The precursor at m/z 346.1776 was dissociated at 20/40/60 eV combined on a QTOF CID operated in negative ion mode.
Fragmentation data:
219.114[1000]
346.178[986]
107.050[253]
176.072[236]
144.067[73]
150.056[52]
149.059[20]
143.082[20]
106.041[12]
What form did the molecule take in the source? [M-H]-
Which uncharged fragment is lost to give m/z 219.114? C6H9NO2
From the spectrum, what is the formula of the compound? C18H25N3O4
Contained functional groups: amide, phenol, tertiary amine, benzene ring, piperazine, morpholine
Canonical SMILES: N1(C(=O)CN2CCOCC2)CCN(C(=O)c2ccc(C)cc2O)CC1
